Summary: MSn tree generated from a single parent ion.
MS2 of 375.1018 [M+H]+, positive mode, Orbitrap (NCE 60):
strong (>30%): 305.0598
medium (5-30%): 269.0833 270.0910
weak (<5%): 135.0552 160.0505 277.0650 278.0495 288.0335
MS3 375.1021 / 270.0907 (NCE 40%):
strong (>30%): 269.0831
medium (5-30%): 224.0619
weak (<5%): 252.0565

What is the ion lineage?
C18H17ClFN4O2+, minus C4H6ClO gives C14H11FN4O+
formula	C18H16ClFN4O2
smiles	Nc1cc2c(Nc3ccc(F)c(Cl)c3)ncnc2cc1OC1CCOC1
